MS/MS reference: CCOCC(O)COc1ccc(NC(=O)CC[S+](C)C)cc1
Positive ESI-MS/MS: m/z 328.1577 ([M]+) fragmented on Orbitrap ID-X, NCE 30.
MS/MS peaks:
Mass = 55.018, 57.034, 59.049, 75.044, 103.075, 108.044, 148.076, 162.055, 164.071, 174.055, 176.071, 202.087, 210.113, 224.129, 266.139
Abundance = 0.02, 0.04, 0.12, 0.10, 0.37, 0.20, 0.02, 0.03, 0.02, 0.03, 0.05, 0.04, 0.16, 0.21, 1.00
